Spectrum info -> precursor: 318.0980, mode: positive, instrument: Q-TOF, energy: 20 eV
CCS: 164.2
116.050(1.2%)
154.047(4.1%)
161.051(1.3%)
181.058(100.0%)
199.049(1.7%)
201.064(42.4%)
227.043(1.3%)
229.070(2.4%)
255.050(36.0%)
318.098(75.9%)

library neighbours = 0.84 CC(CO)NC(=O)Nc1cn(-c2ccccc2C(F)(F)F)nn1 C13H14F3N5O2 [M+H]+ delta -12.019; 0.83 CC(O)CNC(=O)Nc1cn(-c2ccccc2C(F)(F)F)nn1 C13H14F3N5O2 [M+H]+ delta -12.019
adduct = [M+H]+
candidate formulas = C12H12ClN9 (+1.0 ppm), C17H11N5O2 (-1.7 ppm), C12H11F4N5O (+2.4 ppm); 53 CHNOPSFCl formulas within 10 ppm
formula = C12H11F4N5O
fragments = 255.050 C10H6F3N4O+
smiles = O=C(NCCF)Nc1cn(-c2ccccc2C(F)(F)F)nn1
